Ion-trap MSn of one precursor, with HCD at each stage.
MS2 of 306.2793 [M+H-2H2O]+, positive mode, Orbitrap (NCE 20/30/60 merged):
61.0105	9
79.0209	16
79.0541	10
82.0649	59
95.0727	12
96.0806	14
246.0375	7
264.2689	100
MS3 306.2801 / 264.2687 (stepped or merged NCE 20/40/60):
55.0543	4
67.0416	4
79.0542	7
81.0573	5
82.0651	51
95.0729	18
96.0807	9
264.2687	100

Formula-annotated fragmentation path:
C20H36NO+, minus C2H2O gives C18H34N+
1. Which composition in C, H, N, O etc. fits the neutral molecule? C20H39NO3
2. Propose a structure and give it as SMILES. CCCCCCCCCCCCCC=CC(O)C(CO)NC(C)=O
3. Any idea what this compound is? N-acetylsphingosine
